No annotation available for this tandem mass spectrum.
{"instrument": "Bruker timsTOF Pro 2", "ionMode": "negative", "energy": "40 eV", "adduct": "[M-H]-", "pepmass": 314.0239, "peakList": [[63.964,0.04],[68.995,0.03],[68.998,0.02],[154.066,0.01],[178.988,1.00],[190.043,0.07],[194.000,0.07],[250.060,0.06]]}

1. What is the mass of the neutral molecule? 315.0308
2. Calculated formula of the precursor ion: C11H12ClF3NO2S-
3. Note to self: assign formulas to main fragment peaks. 178.988 C7H3ClF3-; 63.964 O2S-
4. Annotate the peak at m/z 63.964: O2S-
5. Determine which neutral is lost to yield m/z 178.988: C4H9NO2S
6. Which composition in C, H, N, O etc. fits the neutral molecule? C11H13ClF3NO2S
7. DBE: 4
8. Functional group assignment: sulfonamide; benzene ring; trifluoromethyl; aryl chloride
9. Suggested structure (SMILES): CCC(C)NS(=O)(=O)c1ccc(Cl)cc1C(F)(F)F
